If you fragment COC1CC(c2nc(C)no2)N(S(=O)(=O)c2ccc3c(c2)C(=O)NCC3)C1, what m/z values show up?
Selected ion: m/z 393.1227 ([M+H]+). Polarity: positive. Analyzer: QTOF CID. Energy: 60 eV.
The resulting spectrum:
146.0609 100 C9H8NO+
118.0656 74 C8H8N+
117.0577 6 C8H7N+
91.0544 20 C7H7+
